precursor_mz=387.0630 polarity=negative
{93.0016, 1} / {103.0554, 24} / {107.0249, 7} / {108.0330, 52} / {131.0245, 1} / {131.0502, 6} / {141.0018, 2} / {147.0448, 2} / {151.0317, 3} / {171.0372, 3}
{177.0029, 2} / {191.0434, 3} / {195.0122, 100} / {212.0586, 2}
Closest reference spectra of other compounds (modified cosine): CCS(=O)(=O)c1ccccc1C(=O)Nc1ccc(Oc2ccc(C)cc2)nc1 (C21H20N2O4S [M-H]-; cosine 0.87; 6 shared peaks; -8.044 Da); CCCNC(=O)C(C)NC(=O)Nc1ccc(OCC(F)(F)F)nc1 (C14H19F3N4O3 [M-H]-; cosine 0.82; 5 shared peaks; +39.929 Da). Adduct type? [M-H]-. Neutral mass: 388.0705. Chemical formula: C16H15F3N2O4S. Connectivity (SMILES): CCS(=O)(=O)c1ccccc1C(=O)Nc1ccc(OCC(F)(F)F)nc1. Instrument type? Bruker timsTOF Pro 2. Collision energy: 40 eV. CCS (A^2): 187.8.
